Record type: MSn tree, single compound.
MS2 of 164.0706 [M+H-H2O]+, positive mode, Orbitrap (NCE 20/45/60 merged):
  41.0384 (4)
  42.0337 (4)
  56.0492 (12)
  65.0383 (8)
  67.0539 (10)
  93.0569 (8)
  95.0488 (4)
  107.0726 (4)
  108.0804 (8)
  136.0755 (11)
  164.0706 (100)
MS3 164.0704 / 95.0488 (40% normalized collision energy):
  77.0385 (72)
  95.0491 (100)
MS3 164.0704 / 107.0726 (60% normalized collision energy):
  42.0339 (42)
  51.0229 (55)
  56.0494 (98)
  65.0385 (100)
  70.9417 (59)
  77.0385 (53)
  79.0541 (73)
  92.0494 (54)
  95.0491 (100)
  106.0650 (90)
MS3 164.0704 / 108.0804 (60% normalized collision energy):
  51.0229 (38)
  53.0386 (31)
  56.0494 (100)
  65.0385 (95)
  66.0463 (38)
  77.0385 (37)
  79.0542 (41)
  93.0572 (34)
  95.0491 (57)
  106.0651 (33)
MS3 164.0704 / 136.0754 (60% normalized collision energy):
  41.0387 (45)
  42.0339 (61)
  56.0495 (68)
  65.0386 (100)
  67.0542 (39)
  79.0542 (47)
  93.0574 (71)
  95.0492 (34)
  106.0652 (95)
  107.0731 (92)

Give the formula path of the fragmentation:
C9H10NO2+, minus C2HO2 gives C7H9N+
C9H10NO2+, minus C2O2 gives C7H10N+
C9H10NO2+, minus CO gives C8H10NO+
1. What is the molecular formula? C9H11NO3
2. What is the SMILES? C1(C)CCc2onc(C(=O)O)c2C1
